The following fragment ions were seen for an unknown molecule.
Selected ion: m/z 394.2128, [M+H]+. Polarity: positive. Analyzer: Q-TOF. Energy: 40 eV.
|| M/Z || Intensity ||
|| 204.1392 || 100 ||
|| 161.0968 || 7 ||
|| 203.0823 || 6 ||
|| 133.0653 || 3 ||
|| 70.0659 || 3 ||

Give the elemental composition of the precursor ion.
C23H28N3O3+
Identify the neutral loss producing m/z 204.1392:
C10H10N2O2
What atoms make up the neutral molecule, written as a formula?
C23H27N3O3
Total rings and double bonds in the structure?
12
Compound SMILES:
CCn1c(CN2CCC(c3cccc(OC)c3)CC2)nc2cc(C(=O)O)ccc21
